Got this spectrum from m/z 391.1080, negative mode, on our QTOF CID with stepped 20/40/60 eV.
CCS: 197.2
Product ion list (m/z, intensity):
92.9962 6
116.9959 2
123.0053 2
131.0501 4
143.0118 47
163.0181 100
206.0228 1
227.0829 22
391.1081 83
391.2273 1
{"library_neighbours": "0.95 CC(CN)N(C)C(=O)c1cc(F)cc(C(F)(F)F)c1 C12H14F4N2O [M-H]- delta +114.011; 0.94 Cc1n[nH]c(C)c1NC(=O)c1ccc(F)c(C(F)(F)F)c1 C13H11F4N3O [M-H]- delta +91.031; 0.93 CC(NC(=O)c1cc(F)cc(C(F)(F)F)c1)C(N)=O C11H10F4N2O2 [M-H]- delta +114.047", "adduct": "[M-H]-", "neutral_mass": "392.1148", "formula": "C20H16F4N2O2", "fragments": "227.0829 C13H11N2O2-; 163.0181 C7H3F4-; 143.0118 C7H2F3-", "name": "3-fluoro-N-{2-[2-(4-methylphenyl)-1,3-oxazol-4-yl]ethyl}-4-(trifluoromethyl)benzamide", "smiles": "FC(F)(F)c1ccc(C(=O)NCCc2coc(-c3ccc(C)cc3)n2)cc1F"}
